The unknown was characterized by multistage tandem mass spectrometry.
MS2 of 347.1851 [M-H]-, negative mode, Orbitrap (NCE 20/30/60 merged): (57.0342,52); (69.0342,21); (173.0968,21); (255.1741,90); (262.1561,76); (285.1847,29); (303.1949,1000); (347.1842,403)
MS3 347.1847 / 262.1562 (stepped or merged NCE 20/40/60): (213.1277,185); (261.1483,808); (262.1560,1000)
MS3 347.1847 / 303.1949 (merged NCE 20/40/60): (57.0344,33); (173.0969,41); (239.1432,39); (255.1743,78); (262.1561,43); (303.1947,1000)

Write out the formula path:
C20H27O5-, minus C4H5O2 gives C16H22O3-
C20H27O5-, minus CO2 gives C19H27O3-
Which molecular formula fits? C20H28O5. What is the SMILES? C1CC2(C)C(CC(=O)C3=CCOC3=O)C(=C)CCC2C(C)(CO)C1O.
